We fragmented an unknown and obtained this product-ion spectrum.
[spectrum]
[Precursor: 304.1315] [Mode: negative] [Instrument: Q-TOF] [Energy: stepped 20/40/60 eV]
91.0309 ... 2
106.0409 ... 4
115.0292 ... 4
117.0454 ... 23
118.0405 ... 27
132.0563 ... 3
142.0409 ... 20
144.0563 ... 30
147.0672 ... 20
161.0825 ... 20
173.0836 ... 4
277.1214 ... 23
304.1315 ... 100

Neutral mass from [M-H]-: 304.1315 + 1.0073 = 305.1388 Da.
Mass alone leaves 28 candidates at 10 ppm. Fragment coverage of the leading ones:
C16H15N7 -0.4 ppm, 100%
C13H16FN7O -4.1 ppm, 100%
C15H20ClN5 -6.4 ppm, 100%
Parsimony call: C16H15N7 (-0.4 ppm, RDBE 13) beats C15H20ClN5, which covers the fragments equally but needs more heteroatom kinds.
Formulas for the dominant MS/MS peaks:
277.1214 C15H13N6-, loss of hydrogen cyanide (CHN)
161.0825 C8H9N4-, loss of C8H5N3
147.0672 C7H7N4-, loss of C9H7N3
144.0563 C8H6N3-, loss of C8H8N4
142.0409 C8H4N3-, loss of C8H10N4
118.0405 C6H4N3-, loss of C10H10N4
117.0454 C7H5N2-, loss of C9H9N5
Likely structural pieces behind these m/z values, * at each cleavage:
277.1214 *c1cccnc1NC1CN(c2nccn3nc(C)cc23)C1
147.0672 *N(*)c1nccn2nc(C)cc12
118.0405 *Nc1ncccc1C#N
The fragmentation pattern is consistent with Cc1cc2c(N3CC(Nc4ncccc4C#N)C3)nccn2n1, formula C16H15N7.
